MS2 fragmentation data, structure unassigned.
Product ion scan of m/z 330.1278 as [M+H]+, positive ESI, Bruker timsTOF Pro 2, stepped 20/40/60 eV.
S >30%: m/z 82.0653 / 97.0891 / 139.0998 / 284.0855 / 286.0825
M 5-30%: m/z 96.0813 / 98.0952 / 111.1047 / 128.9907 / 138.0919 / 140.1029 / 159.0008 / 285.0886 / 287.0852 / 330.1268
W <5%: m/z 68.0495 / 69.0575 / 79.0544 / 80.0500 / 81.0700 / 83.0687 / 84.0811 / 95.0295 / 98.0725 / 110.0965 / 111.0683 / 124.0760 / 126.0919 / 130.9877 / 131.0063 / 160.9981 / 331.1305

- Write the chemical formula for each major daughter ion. 284.0855 C14H16ClFNO2+, 139.0998 C8H13NO+, 97.0891 C6H11N+, 96.0813 C6H10N+, 82.0653 C5H8N+
- Propose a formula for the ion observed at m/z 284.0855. C14H16ClFNO2+
- Which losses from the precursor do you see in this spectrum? C2H6O (ethanol) to 284.0855
- What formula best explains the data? C16H21ClFNO3
- What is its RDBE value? 6
- Deduced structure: O(CC(=O)N1CCCCC1COCC)c1ccc(F)c(Cl)c1
